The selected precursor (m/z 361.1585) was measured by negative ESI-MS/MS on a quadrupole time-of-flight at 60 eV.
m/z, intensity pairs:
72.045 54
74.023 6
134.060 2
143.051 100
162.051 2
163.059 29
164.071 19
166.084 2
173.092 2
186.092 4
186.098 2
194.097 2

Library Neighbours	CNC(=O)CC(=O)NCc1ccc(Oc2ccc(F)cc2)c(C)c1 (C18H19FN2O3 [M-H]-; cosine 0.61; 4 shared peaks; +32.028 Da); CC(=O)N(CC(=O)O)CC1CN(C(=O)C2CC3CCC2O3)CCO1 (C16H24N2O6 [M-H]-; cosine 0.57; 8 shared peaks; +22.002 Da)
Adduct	[M-H]-
Candidate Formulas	C16H24F2N2O5 (+1.2 ppm), C12H26N8OS2 (-3.7 ppm), C17H23FN6S (-8.6 ppm), C15H26N2O8 (-8.7 ppm), C19H26F4S (-9.3 ppm); 77 CHNOPSFCl formulas within 10 ppm
Formula	C16H24F2N2O5
Fragments	164.071 C9H10NO2-; 163.059 C7H9F2O2-; 74.023 C2H4NO2-; 72.045 C3H6NO-
Diagnostic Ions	74.023 = glycinate
Groups	carboxylic acid, amide, morpholine
Smiles	CC(=O)N(CC(=O)O)CC1CN(C(=O)C2CCC(F)(F)CC2)CCO1
Name	2-(N-{[4-(4,4-difluorocyclohexanecarbonyl)morpholin-2-yl]methyl}acetamido)acetic acid
